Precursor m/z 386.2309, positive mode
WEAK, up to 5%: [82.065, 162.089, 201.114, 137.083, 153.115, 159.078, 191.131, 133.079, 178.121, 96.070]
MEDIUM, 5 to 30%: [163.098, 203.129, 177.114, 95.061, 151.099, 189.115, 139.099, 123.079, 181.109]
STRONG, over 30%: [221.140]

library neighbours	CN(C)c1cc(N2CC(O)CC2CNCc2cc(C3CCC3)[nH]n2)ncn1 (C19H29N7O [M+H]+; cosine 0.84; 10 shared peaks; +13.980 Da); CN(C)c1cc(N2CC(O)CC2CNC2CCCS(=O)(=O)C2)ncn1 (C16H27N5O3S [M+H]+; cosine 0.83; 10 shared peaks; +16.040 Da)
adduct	[M+H]+
formula	C19H27N7O2
fragments	221.140 C11H17N4O+, 203.129 C11H15N4+, 163.098 C8H11N4+
smiles	CN(C)c1cc(N2CC(O)CC2CNC(=O)C2CC(n3ccnc3)C2)ncn1
instrument	Bruker timsTOF Pro 2
collision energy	60 eV
ccs	188.1
